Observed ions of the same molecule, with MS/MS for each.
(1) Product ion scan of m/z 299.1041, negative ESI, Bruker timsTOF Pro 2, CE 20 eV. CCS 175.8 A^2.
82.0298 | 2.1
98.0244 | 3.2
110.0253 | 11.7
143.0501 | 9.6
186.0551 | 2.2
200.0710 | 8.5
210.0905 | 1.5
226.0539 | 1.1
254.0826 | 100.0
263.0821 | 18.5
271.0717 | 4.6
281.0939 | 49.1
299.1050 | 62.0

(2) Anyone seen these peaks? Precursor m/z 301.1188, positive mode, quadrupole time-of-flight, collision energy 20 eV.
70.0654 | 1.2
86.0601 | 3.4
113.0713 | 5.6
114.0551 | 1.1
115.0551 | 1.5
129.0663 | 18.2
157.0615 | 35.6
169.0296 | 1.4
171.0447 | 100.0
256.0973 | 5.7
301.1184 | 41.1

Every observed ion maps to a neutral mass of 300.1114 from 299.1041 as [M-H]-, 300.1115 from 301.1188 as [M+H]+.
1. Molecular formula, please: C16H16N2O4
2. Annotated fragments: from the [M-H]- precursor, 281.0939 C16H13N2O3-; 263.0821 C16H11N2O2-; 254.0826 C15H12NO3-; 143.0501 C10H7O-; 110.0253 C5H4NO2-
3. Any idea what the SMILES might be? NC(=O)C1(O)CCN(C(=O)c2ccc(-c3ccccc3)o2)C1
